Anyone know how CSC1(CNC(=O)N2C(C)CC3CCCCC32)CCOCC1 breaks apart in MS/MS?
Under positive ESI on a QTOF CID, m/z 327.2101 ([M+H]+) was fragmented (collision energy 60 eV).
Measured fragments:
65.039 21
67.055 138
77.039 60
79.055 274
81.070 999
95.086 102
97.065 20
123.117 75
138.128 23
166.123 29
CCS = 181.0
